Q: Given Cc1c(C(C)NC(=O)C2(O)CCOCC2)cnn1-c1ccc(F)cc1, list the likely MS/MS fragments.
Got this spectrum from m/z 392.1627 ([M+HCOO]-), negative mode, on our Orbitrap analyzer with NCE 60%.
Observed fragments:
41.0030 | 0.03
41.9983 | 0.07
44.9979 | 0.72
69.0344 | 1.00
81.0457 | 0.06
108.0455 | 0.03
110.0413 | 0.07
134.0413 | 0.05
144.0668 | 0.51
173.0523 | 0.08
175.0680 | 0.66
201.0839 | 0.03
